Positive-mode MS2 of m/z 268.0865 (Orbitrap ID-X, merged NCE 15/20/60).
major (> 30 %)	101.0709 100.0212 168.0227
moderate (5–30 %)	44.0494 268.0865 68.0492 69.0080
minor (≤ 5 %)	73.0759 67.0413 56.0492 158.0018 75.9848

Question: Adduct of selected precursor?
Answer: [M+H]+
Question: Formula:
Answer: C10H13N5O2S
Question: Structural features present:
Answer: lactam, urea
Question: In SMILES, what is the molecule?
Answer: O=C(Nc1nc(C2CC2)ns1)NC1CCNC1=O
